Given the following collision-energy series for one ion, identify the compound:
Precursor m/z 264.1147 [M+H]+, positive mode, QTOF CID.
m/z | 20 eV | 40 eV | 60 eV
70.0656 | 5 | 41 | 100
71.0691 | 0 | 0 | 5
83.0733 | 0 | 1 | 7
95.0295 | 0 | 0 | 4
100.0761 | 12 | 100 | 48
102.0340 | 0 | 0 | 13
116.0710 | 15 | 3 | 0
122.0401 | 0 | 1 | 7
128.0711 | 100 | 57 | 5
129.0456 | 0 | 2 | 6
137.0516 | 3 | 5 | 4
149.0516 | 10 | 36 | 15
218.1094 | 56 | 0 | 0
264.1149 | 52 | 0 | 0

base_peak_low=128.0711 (C6H10NO2+); base_peak_high=70.0656 (C4H8N+)
1. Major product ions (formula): 218.1094 C12H13FN3+; 149.0516 C8H6FN2+; 128.0711 C6H10NO2+; 116.0710 C5H10NO2+; 102.0340 C7H4N+; 100.0761 C5H10NO+; 70.0656 C4H8N+
2. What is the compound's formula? C13H14FN3O2
3. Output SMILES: c12cccc(F)c1nc(CN1CCCC1C(=O)O)[nH]2
